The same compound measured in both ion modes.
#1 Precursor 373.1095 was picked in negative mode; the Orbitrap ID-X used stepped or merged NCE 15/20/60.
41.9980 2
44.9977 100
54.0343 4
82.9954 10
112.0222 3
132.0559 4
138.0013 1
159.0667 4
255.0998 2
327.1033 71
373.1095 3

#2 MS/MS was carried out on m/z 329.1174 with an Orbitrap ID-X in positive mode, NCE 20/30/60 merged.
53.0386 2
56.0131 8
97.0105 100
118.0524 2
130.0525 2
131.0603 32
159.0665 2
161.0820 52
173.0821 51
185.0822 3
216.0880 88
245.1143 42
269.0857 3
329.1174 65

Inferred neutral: 328.1113 from 373.1095 as [M+HCOO]-, 328.1101 from 329.1174 as [M+H]+
Molecular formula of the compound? C15H16N6OS
Main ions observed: from the [M+HCOO]- precursor, 327.1033 C15H15N6OS-; 82.9954 C4H3S-
Candidate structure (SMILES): Cn1nc(-c2cnccn2)cc1CNC(=O)NCc1cccs1
